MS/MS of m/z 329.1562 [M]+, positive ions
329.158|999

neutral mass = 329.1562
candidate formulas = C13H26F2NO4P (0.0 ppm), C18H23N3OS (+1.7 ppm), C17H25ClFNO2 (+2.9 ppm); 18 CHNOPSFCl formulas within 5 ppm
formula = C18H23N3OS
precursor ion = C18H23N3OS+
instrument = Orbitrap ID-X
collision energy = 20% (normalized)
